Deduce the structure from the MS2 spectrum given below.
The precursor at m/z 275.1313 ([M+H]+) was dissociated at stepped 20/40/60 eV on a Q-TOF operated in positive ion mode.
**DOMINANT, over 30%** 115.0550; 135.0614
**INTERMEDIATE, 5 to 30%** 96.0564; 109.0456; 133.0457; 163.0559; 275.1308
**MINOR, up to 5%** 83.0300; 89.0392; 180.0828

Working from [M+H]+: M = 275.1313 - 1.0073 = 274.1240 Da.
Formula: C14H15FN4O, +3.8 ppm, RDBE 9 (one of 20 candidates at 10 ppm).
Assign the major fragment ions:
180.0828 C10H11FNO+, loss of C4H5N3
163.0559 C10H8FO+, loss of C4H8N4
135.0614 C9H8F+, loss of C5H8N4O
133.0457 C9H6F+, loss of C5H10N4O
109.0456 C7H6F+, loss of C7H10N4O; fluorobenzyl
Answer: C14H15FN4O, CC(NC(=O)C1(c2ccccc2F)CC1)c1nc[nH]n1
